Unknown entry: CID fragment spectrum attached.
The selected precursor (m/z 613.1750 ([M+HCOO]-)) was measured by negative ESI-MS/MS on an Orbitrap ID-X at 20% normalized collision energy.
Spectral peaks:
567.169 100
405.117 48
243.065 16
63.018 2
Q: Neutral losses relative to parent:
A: CH2O2 (formic acid from the adduct) to 567.169
Q: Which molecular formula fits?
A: C26H32O14
Q: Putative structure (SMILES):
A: OCC1OC(Oc2cc(O)cc(C=Cc3ccc(OC4OC(CO)C(O)C(O)C4O)cc3O)c2)C(O)C(O)C1O
Q: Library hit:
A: Mulberroside A
